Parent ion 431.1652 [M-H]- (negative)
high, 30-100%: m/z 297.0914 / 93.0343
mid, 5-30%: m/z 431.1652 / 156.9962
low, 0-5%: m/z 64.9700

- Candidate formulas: C13H27F6N4O3P (0.0 ppm), C22H28N2O5S (+1.4 ppm), C15H26ClFN10S (-2.4 ppm); 89 CHNOPSFCl formulas within 5 ppm
- Formula: C22H28N2O5S
- For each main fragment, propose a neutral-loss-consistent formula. 297.0914 C13H17N2O4S-; 93.0343 C6H5O-
- Resolved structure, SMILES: c1(OC)ccc(CCS(=O)(=O)NCC2CCN(C(=O)Oc3ccccc3)CC2)cc1
- Which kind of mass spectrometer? Orbitrap ID-X
- Which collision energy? NCE 15
